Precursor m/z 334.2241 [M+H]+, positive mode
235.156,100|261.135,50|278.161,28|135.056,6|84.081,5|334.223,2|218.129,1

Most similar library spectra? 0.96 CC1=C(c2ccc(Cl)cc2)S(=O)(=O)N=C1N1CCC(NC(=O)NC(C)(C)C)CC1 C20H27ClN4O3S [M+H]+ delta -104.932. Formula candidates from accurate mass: C17H27N5O2 (+1.0 ppm), C12H28ClN9 (+3.6 ppm), C15H26F3N5 (+8.4 ppm); 12 CHNOPSFCl formulas within 10 ppm. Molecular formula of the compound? C17H27N5O2. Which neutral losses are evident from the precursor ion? C4H8 (butene) to 278.161. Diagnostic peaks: 84.081 = tetrahydropyridinium (piperidine type). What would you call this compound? N-[1-(tert-butylcarbamoyl)piperidin-4-yl]-4-ethylpyrimidine-5-carboxamide. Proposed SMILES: CCc1ncncc1C(=O)NC1CCN(C(=O)NC(C)(C)C)CC1. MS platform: Bruker timsTOF Pro 2. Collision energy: 20 eV. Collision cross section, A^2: 183.6.
